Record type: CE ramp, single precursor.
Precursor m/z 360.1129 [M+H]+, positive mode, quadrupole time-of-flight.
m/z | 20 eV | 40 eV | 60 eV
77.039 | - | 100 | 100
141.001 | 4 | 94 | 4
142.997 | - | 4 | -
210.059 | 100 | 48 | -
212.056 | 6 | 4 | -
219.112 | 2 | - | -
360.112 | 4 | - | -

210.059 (C10H12NO2S+) dominates at low energy and 77.039 (C6H5+) at high energy.
Candidate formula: C16H17N5O3S. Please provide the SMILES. Cc1cc(-c2noc(C3CCCN3S(=O)(=O)c3ccccc3)n2)n[nH]1. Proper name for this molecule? 5-[(2R)-1-(benzenesulfonyl)pyrrolidin-2-yl]-3-(5-methyl-1H-pyrazol-3-yl)-1,2,4-oxadiazole.
